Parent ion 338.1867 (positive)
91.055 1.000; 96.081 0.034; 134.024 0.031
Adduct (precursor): [M+H]+
What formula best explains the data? C20H23N3O2
Characteristic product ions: 91.055 = benzyl/tropylium
Propose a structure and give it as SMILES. c1ccccc1CN1CCC(C(C)NC(=O)c2cc(C#N)oc2C)C1
Instrument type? Bruker timsTOF Pro 2
Collision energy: 40 eV
CCS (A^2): 189.3
